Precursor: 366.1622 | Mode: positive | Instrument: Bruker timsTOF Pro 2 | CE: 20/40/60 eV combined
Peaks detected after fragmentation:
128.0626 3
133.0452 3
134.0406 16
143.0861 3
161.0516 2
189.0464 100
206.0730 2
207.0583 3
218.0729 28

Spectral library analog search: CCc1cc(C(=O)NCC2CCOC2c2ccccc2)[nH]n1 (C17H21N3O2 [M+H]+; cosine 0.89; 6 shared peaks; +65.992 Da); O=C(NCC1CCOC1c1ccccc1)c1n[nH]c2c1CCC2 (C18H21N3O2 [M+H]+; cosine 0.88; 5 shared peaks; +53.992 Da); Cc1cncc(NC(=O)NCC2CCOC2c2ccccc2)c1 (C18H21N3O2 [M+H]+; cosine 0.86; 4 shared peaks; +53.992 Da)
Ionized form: [M+H]+
Which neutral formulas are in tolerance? C13H22ClF2N7O (+1.9 ppm), C21H20FN3O2 (+2.7 ppm), C13H21F6N3O2 (+3.1 ppm), C12H26ClF2N3O5 (+5.5 ppm), C17H29Cl2NO3 (+6.8 ppm); 70 CHNOPSFCl formulas within 10 ppm
What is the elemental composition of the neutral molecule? C21H20FN3O2
Determine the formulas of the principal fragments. 218.0729 C11H9FN3O+, 189.0464 C10H6FN2O+
Number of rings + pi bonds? 13
Give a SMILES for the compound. O=C(NCC1CCOC1c1ccccc1)c1cc(-c2ccc(F)cc2)[nH]n1
